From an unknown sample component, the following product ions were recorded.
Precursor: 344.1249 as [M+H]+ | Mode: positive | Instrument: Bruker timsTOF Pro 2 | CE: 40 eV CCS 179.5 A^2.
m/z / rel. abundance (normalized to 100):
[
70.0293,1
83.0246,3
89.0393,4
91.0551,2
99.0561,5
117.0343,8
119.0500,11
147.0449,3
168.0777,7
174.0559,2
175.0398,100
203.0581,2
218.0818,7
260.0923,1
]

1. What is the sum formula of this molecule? C17H17N3O5
2. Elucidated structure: COc1cccc2cc(C(=O)N3CCOC(c4nnc(C)o4)C3)oc12
